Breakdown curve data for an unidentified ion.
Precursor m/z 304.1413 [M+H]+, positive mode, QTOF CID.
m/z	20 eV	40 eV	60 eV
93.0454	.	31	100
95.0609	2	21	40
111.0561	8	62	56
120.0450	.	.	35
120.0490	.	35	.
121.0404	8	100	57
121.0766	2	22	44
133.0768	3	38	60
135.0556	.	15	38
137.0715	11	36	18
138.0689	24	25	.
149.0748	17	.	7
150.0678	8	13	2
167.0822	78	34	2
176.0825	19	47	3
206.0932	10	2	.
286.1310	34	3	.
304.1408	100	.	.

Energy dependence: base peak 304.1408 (C14H18N5O3+) at low CE -> 93.0454 (C5H5N2+) at high CE.
Dominant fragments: 286.1310 C14H16N5O2+, 176.0825 C9H10N3O+, 167.0822 C8H11N2O2+, 150.0678 C7H8N3O+, 137.0715 C7H9N2O+, 135.0556 C7H7N2O+, 133.0768 C8H9N2+, 121.0766 C7H9N2+. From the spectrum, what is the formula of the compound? C14H17N5O3. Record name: 6-methyl-N-[(3S,4S)-4-[(1-methyl-1H-pyrazol-4-yl)oxy]oxolan-3-yl]pyridazine-3-carboxamide. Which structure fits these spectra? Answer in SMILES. Cc1ccc(C(=O)NC2COCC2Oc2cnn(C)c2)nn1.
